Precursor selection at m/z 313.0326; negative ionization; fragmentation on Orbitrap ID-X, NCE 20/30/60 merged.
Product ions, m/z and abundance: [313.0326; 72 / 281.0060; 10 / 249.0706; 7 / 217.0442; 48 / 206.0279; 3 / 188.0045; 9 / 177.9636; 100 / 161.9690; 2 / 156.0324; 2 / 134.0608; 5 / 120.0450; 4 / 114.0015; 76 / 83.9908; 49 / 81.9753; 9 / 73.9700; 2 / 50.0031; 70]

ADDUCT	[M-H]-
FORMULA	C12H14N2O4S2
SMILES	N(CC)(c1cccc(O)c1)S(=O)(=O)c1csnc1OC
